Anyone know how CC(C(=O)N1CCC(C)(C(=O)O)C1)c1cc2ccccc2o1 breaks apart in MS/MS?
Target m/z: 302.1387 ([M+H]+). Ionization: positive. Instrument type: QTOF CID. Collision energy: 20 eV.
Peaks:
>30%: m/z 302.139 [C17H20NO4+]
5-30%: m/z 84.081 [C5H10N+],128.071 [C6H10NO2+],130.087 [C6H12NO2+],145.065 [C10H9O+],156.066 [C7H10NO3+],256.134 [C16H18NO2+]
<5%: m/z 112.076 [C6H10NO+]
